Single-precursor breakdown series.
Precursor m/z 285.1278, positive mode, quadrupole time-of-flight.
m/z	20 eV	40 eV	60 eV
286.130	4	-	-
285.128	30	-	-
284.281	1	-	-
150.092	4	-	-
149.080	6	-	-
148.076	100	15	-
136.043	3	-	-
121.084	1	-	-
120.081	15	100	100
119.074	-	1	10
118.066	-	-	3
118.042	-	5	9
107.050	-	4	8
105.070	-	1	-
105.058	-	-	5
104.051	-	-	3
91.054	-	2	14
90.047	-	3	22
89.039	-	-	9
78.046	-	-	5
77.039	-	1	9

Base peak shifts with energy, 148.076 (C9H10NO+) first, then 120.081 (C8H10N+) at the top of the ramp.
Ion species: [M+H]+. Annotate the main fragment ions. 148.076 C9H10NO+, 120.081 C8H10N+, 119.074 C8H9N+, 91.054 C7H7+, 90.047 C7H6+. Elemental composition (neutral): C13H20N2O3S. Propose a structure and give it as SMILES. CNC(=O)c1ccc(CN(C)CCS(C)(=O)=O)cc1.
